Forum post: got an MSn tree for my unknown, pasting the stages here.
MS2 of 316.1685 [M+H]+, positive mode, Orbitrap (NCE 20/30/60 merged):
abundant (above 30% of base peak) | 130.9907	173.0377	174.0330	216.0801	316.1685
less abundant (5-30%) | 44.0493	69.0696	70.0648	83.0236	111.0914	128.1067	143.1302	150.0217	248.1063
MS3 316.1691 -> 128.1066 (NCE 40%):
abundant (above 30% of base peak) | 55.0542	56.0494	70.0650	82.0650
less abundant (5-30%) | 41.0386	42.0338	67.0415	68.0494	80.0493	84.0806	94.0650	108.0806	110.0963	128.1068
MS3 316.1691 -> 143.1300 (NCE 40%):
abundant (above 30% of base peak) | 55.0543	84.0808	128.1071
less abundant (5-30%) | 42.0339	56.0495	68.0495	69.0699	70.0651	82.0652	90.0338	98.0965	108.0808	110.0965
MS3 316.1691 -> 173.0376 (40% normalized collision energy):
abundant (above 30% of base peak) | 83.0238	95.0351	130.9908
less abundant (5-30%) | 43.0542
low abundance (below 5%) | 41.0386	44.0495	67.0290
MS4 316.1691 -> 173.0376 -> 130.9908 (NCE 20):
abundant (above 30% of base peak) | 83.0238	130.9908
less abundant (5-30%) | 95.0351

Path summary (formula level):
C14H26N3O3S+ -(C7H12N2O2S)-> C7H14NO+
C14H26N3O3S+ -(C6H9N2O2S)-> C8H17NO+
C14H26N3O3S+ -(C8H17NO)-> C6H9N2O2S+ -(C3H6)-> C3H3N2O2S+
formula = C14H25N3O3S
smiles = CC(C)C1CN(S(=O)(=O)c2cnn(C(C)C)c2)CCCO1
